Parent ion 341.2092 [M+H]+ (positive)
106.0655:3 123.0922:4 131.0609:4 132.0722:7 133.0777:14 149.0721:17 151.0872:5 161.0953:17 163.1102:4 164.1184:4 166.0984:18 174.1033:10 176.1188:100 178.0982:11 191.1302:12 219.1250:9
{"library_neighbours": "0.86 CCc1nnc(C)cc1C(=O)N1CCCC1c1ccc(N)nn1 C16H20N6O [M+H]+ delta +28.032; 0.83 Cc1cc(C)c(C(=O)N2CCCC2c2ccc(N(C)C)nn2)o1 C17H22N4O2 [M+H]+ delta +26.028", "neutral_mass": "340.2012", "candidate_formulas": "C16H33ClO5 (+0.8 ppm), C15H33O6P (+1.3 ppm), C18H24N6O (+2.2 ppm), C13H24F4N6 (+6.1 ppm), C15H34ClN2O2P (-8.0 ppm); 33 CHNOPSFCl formulas within 10 ppm", "formula": "C18H24N6O", "fragments": "191.1302 C10H15N4+; 176.1188 C10H14N3+; 166.0984 C8H12N3O+; 149.0721 C8H9N2O+; 133.0777 C8H9N2+", "rdbe": "10", "name": "6-[1-(3-ethyl-6-methylpyridazine-4-carbonyl)pyrrolidin-2-yl]-N,N-dimethylpyridazin-3-amine", "smiles": "c1(CC)nnc(C)cc1C(=O)N1CCCC1c1ccc(N(C)C)nn1", "instrument": "Bruker timsTOF Pro 2", "collision_energy": "40 eV", "ccs": "179.8"}
